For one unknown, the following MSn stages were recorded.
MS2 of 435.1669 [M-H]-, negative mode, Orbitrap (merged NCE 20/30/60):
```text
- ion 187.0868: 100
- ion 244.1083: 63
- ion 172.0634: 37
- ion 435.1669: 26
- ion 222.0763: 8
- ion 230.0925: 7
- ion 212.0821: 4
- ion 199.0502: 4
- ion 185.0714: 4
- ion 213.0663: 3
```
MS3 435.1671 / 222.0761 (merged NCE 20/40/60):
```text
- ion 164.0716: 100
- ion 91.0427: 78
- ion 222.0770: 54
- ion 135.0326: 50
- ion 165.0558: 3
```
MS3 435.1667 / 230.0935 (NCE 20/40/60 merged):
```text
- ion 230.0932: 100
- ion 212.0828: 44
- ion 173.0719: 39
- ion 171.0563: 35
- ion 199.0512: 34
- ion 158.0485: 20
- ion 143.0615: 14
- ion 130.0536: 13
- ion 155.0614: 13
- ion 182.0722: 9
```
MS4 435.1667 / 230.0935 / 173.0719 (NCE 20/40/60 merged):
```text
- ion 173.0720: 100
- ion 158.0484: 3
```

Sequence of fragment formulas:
C23H23N4O5-, minus C11H11NO3 gives C12H12N3O2-, minus C2H3NO gives C10H9N2O-
Formula: C23H24N4O5
Name: ETHYL 3-(2-{3-[2-(METHYLCARBAMOYL)ETHYL]-2-OXO-1,2-DIHYDROQUINOXALIN-1-YL}ACETAMIDO)BENZOATE
Smiles: CCOC(=O)c1cccc(NC(=O)Cn2c(=O)c(CCC(=O)NC)nc3ccccc32)c1
